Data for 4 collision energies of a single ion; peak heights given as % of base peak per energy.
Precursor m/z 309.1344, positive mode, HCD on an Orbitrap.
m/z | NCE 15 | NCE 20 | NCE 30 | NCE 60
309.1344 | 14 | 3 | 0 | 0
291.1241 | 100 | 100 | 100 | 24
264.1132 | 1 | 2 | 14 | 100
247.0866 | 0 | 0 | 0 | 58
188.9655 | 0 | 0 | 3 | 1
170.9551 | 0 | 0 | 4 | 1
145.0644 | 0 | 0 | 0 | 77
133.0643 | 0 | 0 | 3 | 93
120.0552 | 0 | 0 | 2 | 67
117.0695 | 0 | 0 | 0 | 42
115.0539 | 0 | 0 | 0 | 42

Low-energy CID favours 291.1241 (C17H15N4O+), whereas high-energy CID favours 264.1132 (C16H14N3O+).
1. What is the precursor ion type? [M+H]+
2. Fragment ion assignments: 291.1241 C17H15N4O+; 264.1132 C16H14N3O+; 145.0644 C10H9O+; 133.0643 C9H9O+; 117.0695 C9H9+; 115.0539 C9H7+
3. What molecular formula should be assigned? C17H16N4O2
4. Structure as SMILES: OC(CNc1ncnc2ncccc12)c1ccc2c(c1)CCO2
